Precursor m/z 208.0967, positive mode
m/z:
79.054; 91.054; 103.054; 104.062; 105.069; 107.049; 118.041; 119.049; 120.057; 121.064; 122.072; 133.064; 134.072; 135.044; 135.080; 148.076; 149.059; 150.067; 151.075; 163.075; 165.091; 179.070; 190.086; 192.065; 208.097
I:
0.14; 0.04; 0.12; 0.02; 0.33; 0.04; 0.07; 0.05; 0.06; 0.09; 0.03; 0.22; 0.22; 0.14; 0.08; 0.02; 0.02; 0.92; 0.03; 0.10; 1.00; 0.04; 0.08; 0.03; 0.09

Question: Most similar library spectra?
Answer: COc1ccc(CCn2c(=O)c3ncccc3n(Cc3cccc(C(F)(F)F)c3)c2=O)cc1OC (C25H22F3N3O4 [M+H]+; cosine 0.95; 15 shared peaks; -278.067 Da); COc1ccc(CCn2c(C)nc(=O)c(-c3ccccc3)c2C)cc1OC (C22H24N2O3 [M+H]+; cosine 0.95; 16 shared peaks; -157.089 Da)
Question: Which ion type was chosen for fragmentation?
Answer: [M+H]+
Question: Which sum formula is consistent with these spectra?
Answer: C11H13NO3
Question: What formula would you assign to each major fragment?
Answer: 165.091 C10H13O2+; 150.067 C9H10O2+; 135.044 C8H7O2+; 134.072 C9H10O+; 133.064 C9H9O+; 105.069 C8H9+; 103.054 C8H7+; 79.054 C6H7+
Question: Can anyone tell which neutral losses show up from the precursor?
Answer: CHNO (isocyanic acid) to 165.091
Question: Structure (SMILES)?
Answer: COc1cc2c(cc1OC)C(=O)NCC2
Question: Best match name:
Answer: Corydaldine
Question: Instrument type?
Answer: Orbitrap ID-X
Question: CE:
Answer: NCE 45%
